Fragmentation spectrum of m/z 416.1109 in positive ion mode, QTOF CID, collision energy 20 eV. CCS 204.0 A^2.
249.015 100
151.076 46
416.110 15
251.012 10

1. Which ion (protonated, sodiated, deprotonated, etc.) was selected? [M+H]+
2. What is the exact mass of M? 415.1024
3. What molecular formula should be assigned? C20H21N3O3S2
4. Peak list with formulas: 249.015 C11H9N2OS2+, 151.076 C9H11O2+
5. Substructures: amide, methoxy, thioether, benzene ring, thiophene, pyrimidine
6. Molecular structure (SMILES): COc1ccc(CNC(=O)CSc2ncnc3sc4c(c23)CCC4)cc1OC
